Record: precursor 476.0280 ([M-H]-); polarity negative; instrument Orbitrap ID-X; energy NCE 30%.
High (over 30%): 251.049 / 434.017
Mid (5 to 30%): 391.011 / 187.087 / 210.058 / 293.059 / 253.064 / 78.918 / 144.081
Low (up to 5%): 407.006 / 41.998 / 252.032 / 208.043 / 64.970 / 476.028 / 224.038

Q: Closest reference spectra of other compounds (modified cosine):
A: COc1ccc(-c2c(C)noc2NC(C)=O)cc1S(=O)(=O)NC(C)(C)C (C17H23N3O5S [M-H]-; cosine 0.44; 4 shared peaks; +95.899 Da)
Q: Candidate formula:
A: C20H20BrN3O4S
Q: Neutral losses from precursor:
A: C2H2O (ketene) to 434.017
Q: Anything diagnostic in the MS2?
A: 78.918 = bromide; 41.998 = cyanate
Q: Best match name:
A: N-[4-(3-{[(4-BROMOPHENYL)METHYL]SULFAMOYL}-4-METHYLPHENYL)-3-METHYL-1,2-OXAZOL-5-YL]ACETAMIDE
Q: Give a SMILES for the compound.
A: c1c(-c2c(C)noc2NC(C)=O)ccc(C)c1S(=O)(=O)NCc1ccc(Br)cc1
